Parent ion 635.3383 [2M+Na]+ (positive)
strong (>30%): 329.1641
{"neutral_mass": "306.1744", "formula": "C17H23FN2O2", "precursor_ion": "C34H46F2N4NaO4+", "fragments": "329.1641 C17H23FN2NaO2+", "instrument": "Bruker timsTOF Pro 2", "collision_energy": "20 eV", "ccs": "244.8"}
